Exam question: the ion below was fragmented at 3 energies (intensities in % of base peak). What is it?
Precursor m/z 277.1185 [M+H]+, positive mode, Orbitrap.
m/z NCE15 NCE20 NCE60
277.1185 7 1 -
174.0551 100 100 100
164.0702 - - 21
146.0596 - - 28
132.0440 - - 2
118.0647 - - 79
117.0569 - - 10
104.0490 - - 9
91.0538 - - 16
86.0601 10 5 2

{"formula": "C14H16N2O4", "smiles": "O=C(O)CCCNC(=O)c1ccc2c(c1)CCC(=O)N2"}
